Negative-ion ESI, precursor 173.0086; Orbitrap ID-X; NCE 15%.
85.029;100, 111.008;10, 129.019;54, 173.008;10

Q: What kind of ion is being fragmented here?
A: [M-H]-
Q: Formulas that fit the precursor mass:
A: C4H8F2O3S (-2.0 ppm), C5HF3N4 (+3.1 ppm), C6H6O6 (-3.2 ppm), C7H7FO2S (+4.6 ppm)
Q: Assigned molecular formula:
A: C6H6O6
Q: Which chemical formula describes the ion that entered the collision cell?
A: C6H5O6-
Q: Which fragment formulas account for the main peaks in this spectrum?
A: 129.019 C5H5O4-; 111.008 C5H3O3-; 85.029 C4H5O2-
Q: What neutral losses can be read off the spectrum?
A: CO2 (carbon dioxide) to 129.019
Q: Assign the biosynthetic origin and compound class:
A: Fatty acids / Fatty Acids and Conjugates
Q: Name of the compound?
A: cis-Aconitic acid
Q: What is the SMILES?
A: O=C(O)C=C(CC(=O)O)C(=O)O
Q: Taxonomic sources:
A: Oryza sativa, Homo sapiens, Aconitum japonicum and others
